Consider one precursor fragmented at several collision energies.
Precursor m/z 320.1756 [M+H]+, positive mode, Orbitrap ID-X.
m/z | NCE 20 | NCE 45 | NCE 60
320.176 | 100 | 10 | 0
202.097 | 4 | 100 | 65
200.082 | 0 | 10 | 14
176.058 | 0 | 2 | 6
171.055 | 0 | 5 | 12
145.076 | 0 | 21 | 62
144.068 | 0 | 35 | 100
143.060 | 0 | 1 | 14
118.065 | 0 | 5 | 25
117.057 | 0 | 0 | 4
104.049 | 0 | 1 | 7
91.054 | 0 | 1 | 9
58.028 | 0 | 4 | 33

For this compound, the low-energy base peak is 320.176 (C20H22N3O+) and the high-energy base peak is 144.068 (C9H8N2+).
Formula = C20H21N3O
Smiles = c1(C(=O)N(C)C(C)c2ccc(C)cc2)ccc(-n2ccnc2)cc1
